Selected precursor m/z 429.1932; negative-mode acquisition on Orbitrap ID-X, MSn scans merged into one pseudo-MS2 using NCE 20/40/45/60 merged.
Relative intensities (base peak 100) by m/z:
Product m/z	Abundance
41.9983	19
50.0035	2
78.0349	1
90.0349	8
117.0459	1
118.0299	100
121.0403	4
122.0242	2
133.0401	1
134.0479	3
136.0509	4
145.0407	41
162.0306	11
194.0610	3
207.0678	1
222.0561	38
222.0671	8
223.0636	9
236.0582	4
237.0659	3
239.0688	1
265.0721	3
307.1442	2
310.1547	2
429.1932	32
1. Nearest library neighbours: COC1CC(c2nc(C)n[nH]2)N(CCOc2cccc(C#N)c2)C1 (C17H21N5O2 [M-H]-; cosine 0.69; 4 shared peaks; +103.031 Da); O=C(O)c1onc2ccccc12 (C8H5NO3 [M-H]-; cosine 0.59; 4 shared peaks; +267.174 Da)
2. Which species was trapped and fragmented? [M-H]-
3. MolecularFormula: C25H26N4O3
4. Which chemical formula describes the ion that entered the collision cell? C25H25N4O3-
5. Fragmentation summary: 222.0561 C14H8NO2-, 162.0306 C7H4N3O2-, 145.0407 C8H5N2O-, 118.0299 C7H4NO-, 41.9983 CNO-
6. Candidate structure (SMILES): CCCCCOc1ccc(C2Nc3ccccc3C(=O)N2NC(=O)c2ccncc2)cc1
